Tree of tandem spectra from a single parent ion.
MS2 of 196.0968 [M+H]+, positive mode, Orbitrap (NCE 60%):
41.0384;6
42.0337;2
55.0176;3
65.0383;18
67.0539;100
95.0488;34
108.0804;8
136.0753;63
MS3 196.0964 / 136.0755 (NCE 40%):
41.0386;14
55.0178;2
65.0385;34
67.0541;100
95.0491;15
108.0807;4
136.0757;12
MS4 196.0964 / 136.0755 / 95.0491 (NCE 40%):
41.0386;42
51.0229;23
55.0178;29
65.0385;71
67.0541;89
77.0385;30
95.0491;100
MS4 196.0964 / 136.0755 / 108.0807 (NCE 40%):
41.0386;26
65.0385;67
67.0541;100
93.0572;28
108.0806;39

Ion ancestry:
C10H14NO3+, minus C2H4O2 gives C8H10NO+, minus C2H3N gives C6H7O+
C10H14NO3+, minus C2H4O2 gives C8H10NO+, minus CO gives C7H10N+
Question: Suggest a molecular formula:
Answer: C10H13NO3
Question: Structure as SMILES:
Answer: Cc1nc2c(o1)CCCC2CC(=O)O
Question: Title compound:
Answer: 2-(2-methyl-4,5,6,7-tetrahydro-1,3-benzoxazol-4-yl)acetic acid
